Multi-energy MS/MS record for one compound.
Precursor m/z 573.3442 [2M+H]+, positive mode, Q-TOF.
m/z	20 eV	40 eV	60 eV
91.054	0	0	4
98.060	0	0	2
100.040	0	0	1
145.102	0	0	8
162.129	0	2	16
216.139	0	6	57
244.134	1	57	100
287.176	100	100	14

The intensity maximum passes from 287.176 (C17H23N2O2+) at low energy to 244.134 (C15H18NO2+) at high energy.
{"formula": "C17H22N2O2", "smiles": "CN1CC(C(=O)N2CCC(Cc3ccccc3)C2)CC1=O"}
